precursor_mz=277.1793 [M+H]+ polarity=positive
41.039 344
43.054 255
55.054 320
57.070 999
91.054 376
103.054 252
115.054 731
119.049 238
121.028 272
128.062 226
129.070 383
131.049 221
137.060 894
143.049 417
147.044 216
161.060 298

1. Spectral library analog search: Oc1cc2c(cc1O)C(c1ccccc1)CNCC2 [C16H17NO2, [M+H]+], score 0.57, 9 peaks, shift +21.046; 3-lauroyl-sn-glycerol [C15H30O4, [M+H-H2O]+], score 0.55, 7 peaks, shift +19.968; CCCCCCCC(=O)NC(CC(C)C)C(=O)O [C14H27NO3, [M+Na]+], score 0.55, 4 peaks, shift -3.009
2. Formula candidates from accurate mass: C15H26F2S (-1.1 ppm), C11H25N4O2P (+1.8 ppm), C17H24O3 (-1.9 ppm), C10H21FN6O2 (+3.7 ppm); 6 CHNOPSFCl formulas within 5 ppm
3. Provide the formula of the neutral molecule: C17H24O3
4. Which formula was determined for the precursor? C17H25O3+
5. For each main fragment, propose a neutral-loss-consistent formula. 143.049 C10H7O+; 137.060 C8H9O2+; 129.070 C10H9+; 115.054 C9H7+; 57.070 C4H9+
6. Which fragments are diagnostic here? 91.054 = benzyl/tropylium, 57.070 = butyl cation
7. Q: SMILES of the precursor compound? CCCCCCCC(=O)C=Cc1ccc(O)c(OC)c1
8. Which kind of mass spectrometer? Orbitrap ID-X
9. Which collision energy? NCE 60%
